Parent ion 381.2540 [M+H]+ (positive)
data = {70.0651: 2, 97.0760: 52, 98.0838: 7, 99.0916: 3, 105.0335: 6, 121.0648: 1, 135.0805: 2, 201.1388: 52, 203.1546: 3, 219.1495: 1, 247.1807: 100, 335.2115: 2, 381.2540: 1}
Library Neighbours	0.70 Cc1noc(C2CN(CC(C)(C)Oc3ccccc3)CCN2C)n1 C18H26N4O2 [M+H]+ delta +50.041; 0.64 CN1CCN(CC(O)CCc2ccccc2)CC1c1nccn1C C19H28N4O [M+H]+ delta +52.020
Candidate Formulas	C17H32N8S (-0.9 ppm), C24H32N2O2 (+0.9 ppm), C21H33FN2O3 (-2.1 ppm), C19H32F4N2O (+4.3 ppm), C17H29FN8O (+5.0 ppm); 16 CHNOPSFCl formulas within 5 ppm
Formula	C24H32N2O2
Fragments	247.1807 C15H23N2O+; 203.1546 C13H19N2+; 201.1388 C13H17N2+; 105.0335 C7H5O+; 98.0838 C5H10N2+; 97.0760 C5H9N2+
Diagnostic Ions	105.0335 = benzoyl
Class	Carbonyl compounds
Smiles	CCOC(CN1CCN(CC(C)C(=O)c2ccccc2)CC1)c1ccccc1
Name	Eprazinone
Instrument	Orbitrap ID-X
Collision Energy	30% (normalized)
